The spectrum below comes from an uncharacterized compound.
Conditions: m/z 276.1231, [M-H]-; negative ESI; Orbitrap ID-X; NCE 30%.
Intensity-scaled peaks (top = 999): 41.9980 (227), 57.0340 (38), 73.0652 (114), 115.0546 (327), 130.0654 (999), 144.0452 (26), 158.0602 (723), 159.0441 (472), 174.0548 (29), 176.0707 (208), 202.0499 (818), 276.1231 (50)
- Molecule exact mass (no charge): 277.1314
- What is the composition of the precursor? C15H18NO4-
- Annotate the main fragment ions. 202.0499 C11H8NO3-, 159.0441 C10H7O2-, 158.0602 C10H8NO-, 130.0654 C9H8N-, 115.0546 C9H7-
- Any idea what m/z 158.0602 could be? C10H8NO-
- Interpret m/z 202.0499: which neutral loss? C4H10O
- Class-specific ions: 41.9980 = cyanate
- Composition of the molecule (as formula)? C15H19NO4
- Calculate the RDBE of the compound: 7
- Ontology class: Tetrahydroisoquinolines
- Functional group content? carboxylic acid; carbamate; benzene ring
- Name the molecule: Boc-D-Tic-OH
- Deduced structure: CC(C)(C)OC(=O)N1Cc2ccccc2CC1C(=O)O
